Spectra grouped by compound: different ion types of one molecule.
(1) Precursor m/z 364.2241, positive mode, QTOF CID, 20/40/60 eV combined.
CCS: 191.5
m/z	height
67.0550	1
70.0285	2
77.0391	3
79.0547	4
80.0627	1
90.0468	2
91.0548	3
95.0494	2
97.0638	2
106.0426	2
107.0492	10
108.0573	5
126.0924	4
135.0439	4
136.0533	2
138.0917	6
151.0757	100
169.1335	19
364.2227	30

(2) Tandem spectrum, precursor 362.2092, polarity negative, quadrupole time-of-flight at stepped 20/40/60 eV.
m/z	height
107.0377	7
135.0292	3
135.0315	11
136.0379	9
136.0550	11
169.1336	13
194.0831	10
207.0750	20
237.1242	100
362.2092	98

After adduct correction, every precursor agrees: 363.2168 from 364.2241 as [M+H]+; 363.2165 from 362.2092 as [M-H]-.
1. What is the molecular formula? C19H29N3O4
2. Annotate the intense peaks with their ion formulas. from the [M+H]+ precursor, 169.1335 C9H17N2O+; 151.0757 C9H11O2+; 138.0917 C8H12NO+; 135.0439 C8H7O2+; 107.0492 C7H7O+
3. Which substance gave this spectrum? 2-[(1-{[(3,4-dimethoxyphenyl)methyl]carbamoyl}ethyl)amino]-N-methylcyclopentane-1-carboxamide
4. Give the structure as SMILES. CNC(=O)C1CCCC1NC(C)C(=O)NCc1ccc(OC)c(OC)c1
